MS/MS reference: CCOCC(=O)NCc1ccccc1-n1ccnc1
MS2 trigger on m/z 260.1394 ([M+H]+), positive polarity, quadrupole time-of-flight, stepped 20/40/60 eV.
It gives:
m/z = 260.140; rel_int = 100
m/z = 157.076; rel_int = 56
m/z = 130.066; rel_int = 47
m/z = 156.069; rel_int = 31
m/z = 103.055; rel_int = 27
m/z = 77.038; rel_int = 11
m/z = 184.087; rel_int = 8
m/z = 242.129; rel_int = 8
m/z = 155.061; rel_int = 7
m/z = 213.090; rel_int = 6
m/z = 116.050; rel_int = 6
m/z = 169.076; rel_int = 5
m/z = 117.057; rel_int = 3
m/z = 129.057; rel_int = 3
m/z = 128.050; rel_int = 3
m/z = 89.039; rel_int = 2
Ion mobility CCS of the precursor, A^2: 160.9
